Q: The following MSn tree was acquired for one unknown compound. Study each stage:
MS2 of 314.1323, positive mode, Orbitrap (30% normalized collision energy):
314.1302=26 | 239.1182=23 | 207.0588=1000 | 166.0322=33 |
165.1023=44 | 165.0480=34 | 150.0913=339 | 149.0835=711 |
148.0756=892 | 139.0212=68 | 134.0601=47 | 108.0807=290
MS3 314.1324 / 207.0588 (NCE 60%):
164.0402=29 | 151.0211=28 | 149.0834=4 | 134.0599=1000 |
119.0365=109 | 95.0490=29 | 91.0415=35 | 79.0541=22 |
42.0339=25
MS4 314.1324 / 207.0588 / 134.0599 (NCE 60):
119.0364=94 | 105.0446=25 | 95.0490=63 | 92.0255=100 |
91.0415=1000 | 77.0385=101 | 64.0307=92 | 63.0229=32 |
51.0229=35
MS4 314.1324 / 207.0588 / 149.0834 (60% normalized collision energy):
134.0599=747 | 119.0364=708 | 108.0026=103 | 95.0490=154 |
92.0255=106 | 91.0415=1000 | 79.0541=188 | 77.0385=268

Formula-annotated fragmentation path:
C17H20N3OS+, minus C7H9N gives C10H11N2OS+, minus C2H3NS gives C8H8NO+
C17H20N3OS+, minus C7H9N gives C10H11N2OS+, minus CNS gives C9H11NO+
1. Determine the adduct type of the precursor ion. [M+H]+
2. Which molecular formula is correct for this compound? C17H19N3OS
3. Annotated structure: COc1ccc(C(C)=NNC(=S)Nc2cccc(C)c2)cc1
4. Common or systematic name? (2E)-2-[1-(4-methoxyphenyl)ethylidene]-N-(3-methylphenyl)hydrazinecarbothioamide
